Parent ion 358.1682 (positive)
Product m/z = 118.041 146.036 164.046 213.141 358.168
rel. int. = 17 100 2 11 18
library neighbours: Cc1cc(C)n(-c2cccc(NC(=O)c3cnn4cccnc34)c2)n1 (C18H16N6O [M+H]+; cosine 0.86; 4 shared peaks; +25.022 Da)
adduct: [M+H]+
neutral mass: 357.1601
formula: C18H20FN5O2
precursor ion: C18H21FN5O2+
fragments: 213.141 C11H18FN2O+
smiles: O=C(c1cncc2nc[nH]c12)N1C2CCCC1CN(C(=O)C1(F)CC1)C2
instrument: Bruker timsTOF Pro 2
collision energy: 40 eV
ccs: 183.4
